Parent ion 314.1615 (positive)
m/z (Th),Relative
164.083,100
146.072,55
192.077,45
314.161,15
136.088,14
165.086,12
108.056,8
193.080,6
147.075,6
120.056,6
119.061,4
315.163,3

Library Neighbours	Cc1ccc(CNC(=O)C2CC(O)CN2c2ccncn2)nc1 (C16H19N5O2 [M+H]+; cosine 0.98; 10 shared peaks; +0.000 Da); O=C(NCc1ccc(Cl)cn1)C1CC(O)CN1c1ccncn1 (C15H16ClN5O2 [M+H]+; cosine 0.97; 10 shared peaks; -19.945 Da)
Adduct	[M+H]+
Formula	C16H19N5O2
Smiles	Cc1ccnc(CNC(=O)C2CC(O)CN2c2ccncn2)c1
Instrument	Bruker timsTOF Pro 2
Collision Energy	20/40/60 eV combined
Ccs	172.9
